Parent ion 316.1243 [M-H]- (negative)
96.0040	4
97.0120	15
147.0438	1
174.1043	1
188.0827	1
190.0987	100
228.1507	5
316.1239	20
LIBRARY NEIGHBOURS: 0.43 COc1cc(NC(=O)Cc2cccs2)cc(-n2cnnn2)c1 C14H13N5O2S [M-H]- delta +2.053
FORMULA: C15H19N5OS
FRAGMENTS: 190.0987 C10H12N3O-
SMILES: O=C(Nc1cc(C2CCCCC2)[nH]n1)c1snnc1C1CC1
INSTRUMENT: Bruker timsTOF Pro 2
COLLISION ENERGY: stepped 20/40/60 eV
CCS: 183.7
